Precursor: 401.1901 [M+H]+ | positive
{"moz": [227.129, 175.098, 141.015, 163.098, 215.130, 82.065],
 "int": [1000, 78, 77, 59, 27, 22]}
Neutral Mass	400.1823
Formula	C20H22F2N6O
Fragments	227.129 C13H15N4+, 175.098 C9H11N4+, 163.098 C8H11N4+, 141.015 C7H3F2O+
Class	Benzenoids > Benzene and substituted derivatives > Benzoic acids and derivatives
Groups	amide; primary amine; benzene ring; pyrrolidine; pyrimidine; aryl fluoride
Smiles	c1cc(F)cc(F)c1C(=O)NCC1(N)CCN(c2ncnc3[nH]cc(CC)c23)C1
Instrument	Orbitrap ID-X
Collision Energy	45% (normalized)
